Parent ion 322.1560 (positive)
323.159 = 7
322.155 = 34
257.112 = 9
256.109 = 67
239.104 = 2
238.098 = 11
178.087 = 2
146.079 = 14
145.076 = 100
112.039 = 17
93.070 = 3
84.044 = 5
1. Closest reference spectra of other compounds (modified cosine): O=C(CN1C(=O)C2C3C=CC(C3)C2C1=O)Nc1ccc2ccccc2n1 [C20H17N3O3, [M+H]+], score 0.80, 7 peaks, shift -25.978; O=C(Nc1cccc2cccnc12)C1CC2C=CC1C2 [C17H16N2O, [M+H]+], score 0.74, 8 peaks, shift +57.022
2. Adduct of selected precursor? [M+H]+
3. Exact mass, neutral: 321.1477
4. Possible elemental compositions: C17H24NO3P (-2.0 ppm), C11H21ClFN7O (+2.2 ppm), C19H19N3O2 (+3.1 ppm), C16H20F5N (-8.9 ppm); 34 CHNOPSFCl formulas within 10 ppm
5. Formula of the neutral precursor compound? C19H19N3O2
6. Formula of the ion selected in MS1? C19H20N3O2+
7. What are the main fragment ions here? 256.109 C14H14N3O2+; 238.098 C14H12N3O+; 145.076 C9H9N2+; 112.039 C5H6NO2+; 84.044 C4H6NO+
8. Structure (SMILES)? O=C(CNC(=O)C1CC2C=CC1C2)Nc1cccc2cccnc12
9. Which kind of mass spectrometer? Bruker timsTOF Pro 2
10. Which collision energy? 20 eV
11. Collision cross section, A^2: 174.8
